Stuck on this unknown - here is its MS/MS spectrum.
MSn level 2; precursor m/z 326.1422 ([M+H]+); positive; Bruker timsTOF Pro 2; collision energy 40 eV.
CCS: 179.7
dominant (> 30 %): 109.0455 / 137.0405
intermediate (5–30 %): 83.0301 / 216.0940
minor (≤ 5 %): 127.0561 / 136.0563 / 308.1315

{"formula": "C17H16FN5O", "smiles": "Cc1cc(F)cc(C(=O)Nc2cc(C)nn2-c2ccc(C)nn2)c1", "name": "3-fluoro-5-methyl-N-[3-methyl-1-(6-methylpyridazin-3-yl)-1H-pyrazol-5-yl]benzamide"}
